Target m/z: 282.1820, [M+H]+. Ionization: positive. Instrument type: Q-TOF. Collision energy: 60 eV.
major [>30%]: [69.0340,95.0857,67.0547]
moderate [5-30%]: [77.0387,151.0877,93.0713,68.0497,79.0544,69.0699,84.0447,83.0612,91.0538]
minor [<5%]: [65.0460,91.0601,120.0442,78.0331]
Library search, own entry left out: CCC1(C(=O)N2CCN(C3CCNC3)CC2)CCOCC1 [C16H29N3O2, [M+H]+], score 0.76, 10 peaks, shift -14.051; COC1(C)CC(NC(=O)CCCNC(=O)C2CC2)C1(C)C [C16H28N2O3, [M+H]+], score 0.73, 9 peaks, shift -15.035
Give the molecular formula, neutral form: C14H23N3O3
SMILES: CC(=O)NC(C)(C)c1noc(C2CCOC2C(C)C)n1
